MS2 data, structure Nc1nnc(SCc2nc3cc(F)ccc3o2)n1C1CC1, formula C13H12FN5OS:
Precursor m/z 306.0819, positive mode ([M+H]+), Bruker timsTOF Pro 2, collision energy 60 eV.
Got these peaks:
++ [5 to 30%]: 141.023	123.067	120.025	75.023 | +++ [over 30%]: 150.035	122.040	102.034	95.029
CCS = 166.6
